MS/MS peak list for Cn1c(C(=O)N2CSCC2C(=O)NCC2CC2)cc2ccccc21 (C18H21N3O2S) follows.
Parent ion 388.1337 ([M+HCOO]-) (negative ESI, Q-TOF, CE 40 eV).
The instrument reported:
big peaks (above 30% of base peak) at m/z 156.048 [C7H10NOS-].
mid-size peaks (5-30%) at m/z 130.065 [C9H8N-] 156.055 199.085 199.091 217.046 [C11H9N2OS-] 281.115.
Ion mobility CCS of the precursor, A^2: 185.6
